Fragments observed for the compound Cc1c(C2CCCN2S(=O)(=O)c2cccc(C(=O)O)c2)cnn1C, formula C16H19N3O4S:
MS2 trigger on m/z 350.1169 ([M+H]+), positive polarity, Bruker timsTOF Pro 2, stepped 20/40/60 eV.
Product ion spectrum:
350.1179: 100.0, 121.0290: 57.9, 254.0490: 56.2, 184.9912: 17.5, 332.1071: 16.9, 122.0724: 12.0, 123.0914: 10.6, 149.0353: 8.9, 164.1189: 7.9, 105.0342: 7.0, 136.0884: 6.5, 284.1400: 4.7
CCS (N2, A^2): 171.4
